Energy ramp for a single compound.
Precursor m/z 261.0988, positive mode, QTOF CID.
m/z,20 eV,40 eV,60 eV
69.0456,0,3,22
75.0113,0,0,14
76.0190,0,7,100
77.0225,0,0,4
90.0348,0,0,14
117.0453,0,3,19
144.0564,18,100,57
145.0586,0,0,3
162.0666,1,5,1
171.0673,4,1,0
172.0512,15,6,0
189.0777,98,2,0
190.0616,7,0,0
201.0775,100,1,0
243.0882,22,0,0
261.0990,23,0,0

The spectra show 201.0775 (C10H9N4O+) as the strongest signal at low energy, with 76.0190 (C5H2N+) taking its place at high energy.
State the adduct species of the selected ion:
[M+H]+
For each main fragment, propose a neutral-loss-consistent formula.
243.0882 C12H11N4O2+; 201.0775 C10H9N4O+; 189.0777 C9H9N4O+; 172.0512 C9H6N3O+; 144.0564 C8H6N3+; 117.0453 C7H5N2+; 90.0348 C6H4N+; 76.0190 C5H2N+
Suggest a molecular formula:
C12H12N4O3
Give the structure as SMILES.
n1cccn1-c1ccnc(C(=O)NCCC(=O)O)c1
